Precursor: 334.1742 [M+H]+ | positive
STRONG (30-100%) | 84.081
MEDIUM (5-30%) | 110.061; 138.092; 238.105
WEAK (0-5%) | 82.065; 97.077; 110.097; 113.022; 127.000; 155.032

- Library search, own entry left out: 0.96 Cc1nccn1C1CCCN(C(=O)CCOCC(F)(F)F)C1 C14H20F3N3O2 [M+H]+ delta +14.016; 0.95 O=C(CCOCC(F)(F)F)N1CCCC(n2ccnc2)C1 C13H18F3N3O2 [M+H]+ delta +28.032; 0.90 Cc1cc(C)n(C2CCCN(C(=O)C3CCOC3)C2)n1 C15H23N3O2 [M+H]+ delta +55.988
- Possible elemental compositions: C15H22F3N3O2 (+1.5 ppm), C12H23F4N3O3 (-1.9 ppm), C10H25F2N5O3S (+6.9 ppm), C10H23N9O2S (-7.9 ppm); 34 CHNOPSFCl formulas within 10 ppm
- Provide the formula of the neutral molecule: C15H22F3N3O2
- Peak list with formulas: 238.105 C10H15F3NO2+; 113.022 C3H4F3O+; 97.077 C5H9N2+; 84.081 C5H10N+
- Marker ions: 84.081 = tetrahydropyridinium (piperidine type)
- Functional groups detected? amide, piperidine, imidazole, trifluoromethyl
- Putative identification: 1-[3-(2-ethyl-1H-imidazol-1-yl)piperidin-1-yl]-3-(2,2,2-trifluoroethoxy)propan-1-one
- Assigned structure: CCc1nccn1C1CCCN(C(=O)CCOCC(F)(F)F)C1
- Instrument: Bruker timsTOF Pro 2
- CE: 40 eV
- CCS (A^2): 168.8
